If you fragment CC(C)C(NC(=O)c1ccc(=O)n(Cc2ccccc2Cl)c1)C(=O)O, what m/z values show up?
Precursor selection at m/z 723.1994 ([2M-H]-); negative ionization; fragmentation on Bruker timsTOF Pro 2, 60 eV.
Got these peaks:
≤ 5 % | 191.083
5–30 % | 317.105 182.060 247.040 218.037 216.022 315.090 281.129
> 30 % | 361.095 275.095 248.048
CCS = 247.9
